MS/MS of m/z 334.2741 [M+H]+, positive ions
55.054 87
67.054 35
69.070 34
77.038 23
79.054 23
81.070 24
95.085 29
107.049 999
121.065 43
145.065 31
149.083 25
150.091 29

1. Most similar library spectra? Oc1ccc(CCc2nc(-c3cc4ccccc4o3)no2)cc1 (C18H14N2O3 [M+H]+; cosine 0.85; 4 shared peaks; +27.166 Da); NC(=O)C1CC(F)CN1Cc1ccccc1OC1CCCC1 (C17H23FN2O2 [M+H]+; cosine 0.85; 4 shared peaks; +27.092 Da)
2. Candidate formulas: C21H35NO2 (+0.1 ppm), C14H35N7S (-1.9 ppm), C16H36ClN5 (+2.7 ppm), C18H36FNO3 (-3.3 ppm), C14H32FN7O (+4.8 ppm)
3. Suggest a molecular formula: C21H35NO2
4. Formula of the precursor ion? C21H36NO2+
5. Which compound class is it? Benzene and substituted derivatives / Phenethylamines
6. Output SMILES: CCC(C)CC(C)C=CCCC(O)C(Cc1ccc(O)cc1)NC
7. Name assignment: 4-[(E)-3-Hydroxy-8,10-dimethyl-2-(methylamino)dodec-6-enyl]phenol
8. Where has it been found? Pseudallescheria boydii
9. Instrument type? Orbitrap ID-X
10. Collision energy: NCE 60
